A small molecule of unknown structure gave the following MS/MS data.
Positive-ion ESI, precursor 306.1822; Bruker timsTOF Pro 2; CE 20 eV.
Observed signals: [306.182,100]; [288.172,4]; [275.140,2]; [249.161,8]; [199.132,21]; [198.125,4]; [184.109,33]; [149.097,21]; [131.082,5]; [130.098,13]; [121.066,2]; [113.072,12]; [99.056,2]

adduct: [M+H]+
formula: C16H23N3O3
smiles: CCC(Oc1ccccc1C)C(=O)N1CC(NC(=O)NC)C1
